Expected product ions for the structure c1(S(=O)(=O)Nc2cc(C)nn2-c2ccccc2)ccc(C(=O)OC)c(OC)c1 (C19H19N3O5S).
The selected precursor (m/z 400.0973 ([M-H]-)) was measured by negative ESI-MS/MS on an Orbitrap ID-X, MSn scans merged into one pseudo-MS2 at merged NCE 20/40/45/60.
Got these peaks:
- 30-100%: 128.038 / 156.033 / 181.051 / 229.062
- 5-30%: 144.046 / 326.060 [C16H12N3O3S-] / 121.030 [C7H5O2-] / 136.017
